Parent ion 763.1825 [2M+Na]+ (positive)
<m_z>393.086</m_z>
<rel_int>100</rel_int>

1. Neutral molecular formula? C17H17F3N2O2S
2. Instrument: Bruker timsTOF Pro 2
3. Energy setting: stepped 20/40/60 eV
4. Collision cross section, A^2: 255.1
